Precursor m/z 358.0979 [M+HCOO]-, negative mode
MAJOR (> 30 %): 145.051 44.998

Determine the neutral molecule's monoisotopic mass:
313.0997
Formula:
C15H15N5OS
Give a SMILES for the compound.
c1cc(-c2cnccn2)nn1CCNC(=O)Cc1ccsc1
Instrument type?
Orbitrap ID-X
Which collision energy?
NCE 60
